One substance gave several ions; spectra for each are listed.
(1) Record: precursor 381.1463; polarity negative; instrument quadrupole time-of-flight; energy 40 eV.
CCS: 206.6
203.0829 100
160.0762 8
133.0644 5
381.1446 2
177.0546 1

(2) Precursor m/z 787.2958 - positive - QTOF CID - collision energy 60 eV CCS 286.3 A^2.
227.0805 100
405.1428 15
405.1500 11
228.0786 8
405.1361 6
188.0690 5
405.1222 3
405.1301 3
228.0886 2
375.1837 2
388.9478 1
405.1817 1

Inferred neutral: 382.1536 from 381.1463 as [M-H]-, 382.1533 from 787.2958 as [2M+Na]+
formula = C21H22N2O5
fragments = from the [M-H]- precursor, 203.0829 C11H11N2O2-, 160.0762 C10H10NO-, 133.0644 C9H9O-
smiles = COc1ccc(C(CC(=O)O)NC(=O)c2ccc3c(c2)CCN3C(C)=O)cc1
